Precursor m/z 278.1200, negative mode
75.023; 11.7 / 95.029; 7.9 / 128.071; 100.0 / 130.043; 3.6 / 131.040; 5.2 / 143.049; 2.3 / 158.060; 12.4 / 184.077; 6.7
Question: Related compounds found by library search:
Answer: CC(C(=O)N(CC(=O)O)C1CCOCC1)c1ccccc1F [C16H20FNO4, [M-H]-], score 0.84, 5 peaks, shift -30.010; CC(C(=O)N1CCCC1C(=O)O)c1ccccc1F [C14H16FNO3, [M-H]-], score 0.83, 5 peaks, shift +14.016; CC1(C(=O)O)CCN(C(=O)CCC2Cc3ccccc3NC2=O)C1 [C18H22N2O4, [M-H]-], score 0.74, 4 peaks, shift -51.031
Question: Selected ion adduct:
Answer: [M-H]-
Question: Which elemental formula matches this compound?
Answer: C15H18FNO3
Question: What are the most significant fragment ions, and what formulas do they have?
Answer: 184.077 C12H10NO-; 158.060 C10H8NO-; 130.043 C9H6O-; 128.071 C6H10NO2-; 95.029 C6H4F-; 75.023 C6H3-
Question: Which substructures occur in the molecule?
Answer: carboxylic acid; amide; benzene ring; piperidine; aryl fluoride
Question: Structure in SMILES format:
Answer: CC(C(=O)N1CCCCC1C(=O)O)c1ccccc1F
Question: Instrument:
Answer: Bruker timsTOF Pro 2
Question: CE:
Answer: 60 eV
Question: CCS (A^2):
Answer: 166.4
